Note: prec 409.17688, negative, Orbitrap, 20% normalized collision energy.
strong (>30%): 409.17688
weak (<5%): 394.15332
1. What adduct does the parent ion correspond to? [M-H]-
2. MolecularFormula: C23H26N2O5
3. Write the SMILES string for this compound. c1(OC)cc(C(=O)Nc2ccc3c(c2)N(C(=O)C2CC2)CCC3)cc(OC)c1OC
